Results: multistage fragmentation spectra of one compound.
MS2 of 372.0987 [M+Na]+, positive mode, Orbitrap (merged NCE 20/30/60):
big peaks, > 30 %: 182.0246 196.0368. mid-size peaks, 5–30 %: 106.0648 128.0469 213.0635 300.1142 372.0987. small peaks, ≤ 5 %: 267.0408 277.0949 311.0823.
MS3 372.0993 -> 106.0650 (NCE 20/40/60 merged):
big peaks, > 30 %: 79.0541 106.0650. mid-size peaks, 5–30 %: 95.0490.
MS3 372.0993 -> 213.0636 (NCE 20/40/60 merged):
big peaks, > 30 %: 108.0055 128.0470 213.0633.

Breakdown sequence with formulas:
C16H19N3NaO4S+ -(C9H11N2NaO4S)-> C7H8N+
C16H19N3NaO4S+ -(C6H9NO2S)-> C10H10N2NaO2+
Question: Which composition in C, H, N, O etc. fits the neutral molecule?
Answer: C16H19N3O4S
Question: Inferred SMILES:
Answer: C1(NC(=O)C(N)c2ccccc2)C(=O)N2C1SC(C)(C)C2C(=O)O
Question: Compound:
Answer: Ampicillin
